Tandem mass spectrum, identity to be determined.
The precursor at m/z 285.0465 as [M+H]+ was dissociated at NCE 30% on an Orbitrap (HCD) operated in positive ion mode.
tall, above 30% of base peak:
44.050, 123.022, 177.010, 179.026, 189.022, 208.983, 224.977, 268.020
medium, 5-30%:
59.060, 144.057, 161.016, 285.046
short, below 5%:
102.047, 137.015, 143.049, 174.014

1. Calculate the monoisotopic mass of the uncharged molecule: 284.0386
2. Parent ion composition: C12H14ClN2O2S+
3. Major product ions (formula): 268.020 C12H11ClNO2S+, 224.977 C10H6ClO2S+, 208.983 C10H6ClOS+, 123.022 C2H7N2O2S+, 44.050 C2H6N+
4. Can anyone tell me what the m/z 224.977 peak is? C10H6ClO2S+
5. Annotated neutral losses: H3N (ammonia) to 268.020
6. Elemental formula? C12H13ClN2O2S
7. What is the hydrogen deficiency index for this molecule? 7
8. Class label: Naphthalene sulfonic acids and derivatives
9. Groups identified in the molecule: primary amine; sulfonamide; benzene ring; aryl chloride
10. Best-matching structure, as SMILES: NCCNS(=O)(=O)c1cccc2c(Cl)cccc12
